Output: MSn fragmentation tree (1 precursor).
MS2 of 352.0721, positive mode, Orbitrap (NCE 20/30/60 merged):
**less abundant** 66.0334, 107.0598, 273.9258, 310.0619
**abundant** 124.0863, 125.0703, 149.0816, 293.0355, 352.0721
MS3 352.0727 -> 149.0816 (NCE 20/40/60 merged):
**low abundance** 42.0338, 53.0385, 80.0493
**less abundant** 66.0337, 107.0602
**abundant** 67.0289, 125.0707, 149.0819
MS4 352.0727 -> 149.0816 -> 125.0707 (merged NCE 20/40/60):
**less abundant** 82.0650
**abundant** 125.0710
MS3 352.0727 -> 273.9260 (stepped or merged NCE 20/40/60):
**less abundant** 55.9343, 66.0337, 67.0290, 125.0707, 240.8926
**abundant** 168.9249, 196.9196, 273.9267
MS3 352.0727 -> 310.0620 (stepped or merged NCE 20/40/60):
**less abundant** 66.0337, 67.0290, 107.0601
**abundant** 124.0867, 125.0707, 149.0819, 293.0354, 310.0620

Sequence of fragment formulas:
C15H16Cl2N5O+ -(C8H7Cl2NO)-> C7H9N4+
C15H16Cl2N5O+ -(C2H2O)-> C13H14Cl2N5+
{"adduct": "[M+H]+", "formula": "C15H15Cl2N5O", "smiles": "CC(=O)N=C(Nc1nc(C)cc(C)n1)Nc1ccc(Cl)cc1Cl"}
